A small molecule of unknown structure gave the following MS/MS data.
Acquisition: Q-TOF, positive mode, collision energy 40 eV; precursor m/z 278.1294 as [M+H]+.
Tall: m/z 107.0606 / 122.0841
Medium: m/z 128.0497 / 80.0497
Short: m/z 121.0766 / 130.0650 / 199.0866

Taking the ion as [M+H]+, the neutral mass is 278.1294 - 1.0073 = 277.1221 Da.
Accurate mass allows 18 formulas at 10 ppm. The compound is C17H15N3O (+2.2 ppm, 12 rings plus double bonds).
The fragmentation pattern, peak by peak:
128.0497 C9H6N+, loss of C8H10N2O
122.0841 C7H10N2+, loss of C10H6NO
107.0606 C6H7N2+, loss of C11H9NO
80.0497 C5H6N+, loss of C12H10N2O
Solution: N-methyl-N-[(pyridin-4-yl)methyl]isoquinoline-1-carboxamide (C17H15N3O), SMILES CN(Cc1ccncc1)C(=O)c1nccc2ccccc12.
